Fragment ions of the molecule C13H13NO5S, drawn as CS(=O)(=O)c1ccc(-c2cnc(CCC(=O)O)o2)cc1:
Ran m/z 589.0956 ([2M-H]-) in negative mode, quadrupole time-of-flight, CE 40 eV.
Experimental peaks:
intense, over 30%: 222.024 [C10H8NO3S-]; 294.045 [C13H12NO5S-]. moderate, 5 to 30%: 250.055 [C12H12NO3S-].
